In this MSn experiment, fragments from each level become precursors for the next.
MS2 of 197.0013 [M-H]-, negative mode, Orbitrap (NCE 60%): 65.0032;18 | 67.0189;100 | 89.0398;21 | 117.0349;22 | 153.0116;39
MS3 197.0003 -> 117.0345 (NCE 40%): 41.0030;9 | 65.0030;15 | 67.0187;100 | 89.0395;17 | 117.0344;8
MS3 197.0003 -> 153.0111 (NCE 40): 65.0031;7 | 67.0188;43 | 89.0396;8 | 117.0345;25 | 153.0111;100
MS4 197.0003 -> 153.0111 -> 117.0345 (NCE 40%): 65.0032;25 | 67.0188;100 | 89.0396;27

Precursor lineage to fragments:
C9H6ClO3- -(CHClO2)-> C8H5O-
C9H6ClO3- -(CO2)-> C8H6ClO- -(ClH)-> C8H5O-
Deduce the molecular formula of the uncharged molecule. C9H7ClO3
Structure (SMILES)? O=C(O)C1Cc2cc(Cl)ccc2O1
